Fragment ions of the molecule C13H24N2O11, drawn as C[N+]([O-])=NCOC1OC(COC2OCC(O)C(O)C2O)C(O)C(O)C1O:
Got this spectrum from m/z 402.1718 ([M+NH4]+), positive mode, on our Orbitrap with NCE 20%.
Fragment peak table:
Peak m/z              Relative intensity    assignment
=================================================================
91.050                100                   C2H7N2O2+
61.039                89                    CH5N2O+
115.039               80                    C5H7O3+
73.028                42                    C3H5O2+
73.039                38                    C2H5N2O+
223.092               38                    C7H15N2O6+
145.049               37                    C6H9O4+
133.049               33                    C5H9O4+
97.028                27                    C5H5O2+
85.028                23                    C4H5O2+
127.039               22                    C6H7O3+
295.102               19                    C11H19O9+
